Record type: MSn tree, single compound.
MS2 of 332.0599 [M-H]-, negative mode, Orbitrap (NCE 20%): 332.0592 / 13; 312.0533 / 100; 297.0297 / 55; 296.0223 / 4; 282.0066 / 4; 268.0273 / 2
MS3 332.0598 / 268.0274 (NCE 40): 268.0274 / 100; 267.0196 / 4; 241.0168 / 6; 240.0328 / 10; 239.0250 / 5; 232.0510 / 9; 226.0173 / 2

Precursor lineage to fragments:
C16H12ClFN3O2-, minus C2H5FO gives C14H7ClN3O-
1. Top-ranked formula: C16H13ClFN3O2
2. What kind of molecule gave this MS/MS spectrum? Diazanaphthalenes / Benzodiazines
3. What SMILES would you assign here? Clc1ccc(Nc2ncnc3cc(OC)c(OC)cc23)c(F)c1
